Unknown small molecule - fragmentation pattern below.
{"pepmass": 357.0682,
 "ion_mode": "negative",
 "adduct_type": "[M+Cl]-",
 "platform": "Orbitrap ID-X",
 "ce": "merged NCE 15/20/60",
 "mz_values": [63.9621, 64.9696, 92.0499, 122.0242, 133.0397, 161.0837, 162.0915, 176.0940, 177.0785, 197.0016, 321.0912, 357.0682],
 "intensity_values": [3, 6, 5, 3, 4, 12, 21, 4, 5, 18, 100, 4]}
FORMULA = C15H18N2O4S
SMILES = CCCC(=O)Nc1ccc(S(=O)(=O)NCc2ccco2)cc1
